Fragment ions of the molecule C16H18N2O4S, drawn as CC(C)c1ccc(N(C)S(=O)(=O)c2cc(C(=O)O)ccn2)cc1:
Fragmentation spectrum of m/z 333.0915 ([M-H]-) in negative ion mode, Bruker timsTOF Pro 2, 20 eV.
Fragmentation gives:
212.075	100.0 C10H14NO2S-
148.114	41.0 C10H14N-
333.092	11.3 C16H17N2O4S-
289.102	11.0 C15H17N2O2S-
225.140	3.0
